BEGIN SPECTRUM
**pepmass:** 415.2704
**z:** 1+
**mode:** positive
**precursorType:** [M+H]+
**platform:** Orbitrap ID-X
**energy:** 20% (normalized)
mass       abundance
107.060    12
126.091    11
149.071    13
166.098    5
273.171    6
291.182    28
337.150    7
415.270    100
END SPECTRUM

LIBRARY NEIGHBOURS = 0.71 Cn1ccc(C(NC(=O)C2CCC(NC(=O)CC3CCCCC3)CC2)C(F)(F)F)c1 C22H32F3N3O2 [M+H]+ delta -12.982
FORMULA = C23H34N4O3
SMILES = CC(=O)Nc1ccc(CNC(=O)C2CCC(NC(=O)CC3CCCCC3)CC2)cn1
